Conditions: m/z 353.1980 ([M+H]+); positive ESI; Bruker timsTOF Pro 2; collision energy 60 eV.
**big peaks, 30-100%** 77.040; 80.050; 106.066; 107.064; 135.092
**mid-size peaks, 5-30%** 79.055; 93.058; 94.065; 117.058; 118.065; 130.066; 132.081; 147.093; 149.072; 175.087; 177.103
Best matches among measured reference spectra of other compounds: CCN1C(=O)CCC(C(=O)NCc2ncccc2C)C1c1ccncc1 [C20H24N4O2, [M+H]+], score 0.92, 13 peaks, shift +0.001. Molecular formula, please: C20H24N4O2. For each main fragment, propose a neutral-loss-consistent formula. 135.092 C8H11N2+; 132.081 C9H10N+; 106.066 C7H8N+; 80.050 C5H6N+; 77.040 C6H5+. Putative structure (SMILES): CCN1C(=O)CCC(C(=O)NCc2ccc(C)nc2)C1c1ccncc1.
